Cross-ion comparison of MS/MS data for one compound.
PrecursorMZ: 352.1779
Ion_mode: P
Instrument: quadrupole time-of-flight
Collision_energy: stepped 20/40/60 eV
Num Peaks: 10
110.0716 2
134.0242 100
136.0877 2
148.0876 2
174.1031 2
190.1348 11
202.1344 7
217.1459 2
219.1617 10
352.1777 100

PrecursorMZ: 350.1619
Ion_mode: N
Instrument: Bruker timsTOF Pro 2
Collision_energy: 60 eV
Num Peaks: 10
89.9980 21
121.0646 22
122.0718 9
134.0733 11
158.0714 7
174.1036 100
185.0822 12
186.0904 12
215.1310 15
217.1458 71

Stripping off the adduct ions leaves 351.1706 from 352.1779 as [M+H]+; 351.1692 from 350.1619 as [M-H]-.
Formula	C19H21N5O2
Fragments	from the [M-H]- precursor, 217.1458 C12H17N4-; 215.1310 C12H15N4-; 174.1036 C10H12N3-; 121.0646 C8H9O-; 89.9980 C5NO-
Smiles	Cc1oc(C#N)cc1C(=O)N1CC(c2nc(C3CC3)n[nH]2)C(C2CC2)C1
